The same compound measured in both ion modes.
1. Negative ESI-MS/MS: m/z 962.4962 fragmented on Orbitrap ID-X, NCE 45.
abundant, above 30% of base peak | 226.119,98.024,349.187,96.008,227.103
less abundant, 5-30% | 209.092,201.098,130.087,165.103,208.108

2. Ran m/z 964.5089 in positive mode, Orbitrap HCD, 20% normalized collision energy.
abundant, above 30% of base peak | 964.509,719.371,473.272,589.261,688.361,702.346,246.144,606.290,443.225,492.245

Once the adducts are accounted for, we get 963.5035 from 962.4962 as [M-H]-; 963.5016 from 964.5089 as [M+H]+.
MolecularFormula: C43H69N11O14
What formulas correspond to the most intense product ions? from the [M+H]+ precursor, 702.346 C33H48N7O10+, 589.261 C27H37N6O9+, 492.245 C23H34N5O7+, 473.272 C20H37N6O7+, 246.144 C10H20N3O4+
Name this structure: Carcinoembryonic Antigen CEA
Structure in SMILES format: CC(C)CC(NC(=O)C(CC(N)=O)NC(=O)C(CC(C)C)NC(=O)C(CC(N)=O)NC(=O)C(C)NC(=O)CNC(=O)C(CO)NC(=O)C(CC(C)C)NC(=O)C(N)Cc1ccc(O)cc1)C(=O)O
